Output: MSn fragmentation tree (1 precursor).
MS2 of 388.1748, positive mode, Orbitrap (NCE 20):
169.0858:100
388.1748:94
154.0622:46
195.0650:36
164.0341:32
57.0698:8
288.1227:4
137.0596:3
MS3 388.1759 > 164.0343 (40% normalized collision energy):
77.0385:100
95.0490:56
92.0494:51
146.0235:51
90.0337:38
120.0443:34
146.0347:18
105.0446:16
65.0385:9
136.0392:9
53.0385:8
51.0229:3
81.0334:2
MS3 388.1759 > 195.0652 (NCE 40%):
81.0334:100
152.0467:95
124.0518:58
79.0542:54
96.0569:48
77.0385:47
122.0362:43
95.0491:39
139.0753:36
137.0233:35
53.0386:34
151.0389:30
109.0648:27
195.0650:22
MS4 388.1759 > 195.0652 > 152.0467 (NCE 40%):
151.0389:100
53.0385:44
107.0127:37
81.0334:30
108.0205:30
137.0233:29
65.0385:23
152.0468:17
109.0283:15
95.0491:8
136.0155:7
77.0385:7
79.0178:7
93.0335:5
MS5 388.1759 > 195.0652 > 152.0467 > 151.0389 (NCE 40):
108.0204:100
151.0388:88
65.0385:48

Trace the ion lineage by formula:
C21H26NO6+ -(C13H20O3)-> C8H6NO3+
C21H26NO6+ -(C11H15NO2)-> C10H11O4+ -(C2H3O)-> C8H8O3+ -(H)-> C8H7O3+
Adduct: [M+H]+
Formula: C21H25NO6
Smiles: COc1cc(C(=O)Nc2ccc(C(=O)OCC(C)C)cc2)cc(OC)c1OC
